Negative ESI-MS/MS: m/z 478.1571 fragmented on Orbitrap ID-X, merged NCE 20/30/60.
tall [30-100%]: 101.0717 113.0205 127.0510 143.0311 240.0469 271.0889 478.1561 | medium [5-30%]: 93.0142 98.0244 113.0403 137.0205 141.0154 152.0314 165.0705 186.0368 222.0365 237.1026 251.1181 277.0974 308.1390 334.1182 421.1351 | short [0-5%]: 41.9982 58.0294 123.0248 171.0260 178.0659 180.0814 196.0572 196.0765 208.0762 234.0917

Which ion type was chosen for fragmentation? [M-H]-
What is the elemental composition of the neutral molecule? C26H23F2N3O4
Structure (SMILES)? CC(NC(=O)C(O)c1cc(F)cc(F)c1)C(=O)NC1C(=O)N(C)c2ccccc2-c2ccccc21
